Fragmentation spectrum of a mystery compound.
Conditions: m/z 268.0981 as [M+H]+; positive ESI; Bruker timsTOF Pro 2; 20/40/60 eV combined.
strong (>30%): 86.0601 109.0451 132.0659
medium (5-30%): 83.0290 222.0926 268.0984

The [M+H]+ assignment implies a neutral mass of 268.0981 - 1.0073 = 267.0908 Da.
Accurate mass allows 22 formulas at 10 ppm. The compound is C13H14FNO4 (+0.5 ppm, 7 rings plus double bonds).
Assign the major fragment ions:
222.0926 C12H13FNO2+, loss of formic acid (or H2O + CO) (CH2O2)
132.0659 C5H10NO3+, loss of C8H5FO
109.0451 C7H6F+, loss of C6H9NO4; fluorobenzyl
86.0601 C4H8NO+, loss of C9H7FO3
Answer: 4-[2-(3-fluorophenyl)acetyl]morpholine-2-carboxylic acid; C13H14FNO4; O=C(O)C1CN(C(=O)Cc2cccc(F)c2)CCO1
